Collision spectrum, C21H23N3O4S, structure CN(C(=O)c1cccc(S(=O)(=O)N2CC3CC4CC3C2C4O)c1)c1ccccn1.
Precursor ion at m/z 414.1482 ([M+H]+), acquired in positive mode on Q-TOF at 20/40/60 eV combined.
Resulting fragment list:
117.0579	17	C8H7N+
118.0653	9	C8H8N+
120.0814	21	C8H10N+
121.0290	17
121.0891	26	C8H11N+
168.0690	7
184.0777	10
184.9909	8
211.0872	46	C13H11N2O+
227.0822	20
252.0334	16
301.1014	7	C16H17N2O2S+
306.0803	24	C15H16NO4S+
319.1118	19	C16H19N2O3S+
396.1388	31	C21H22N3O3S+
414.1496	100	C21H24N3O4S+
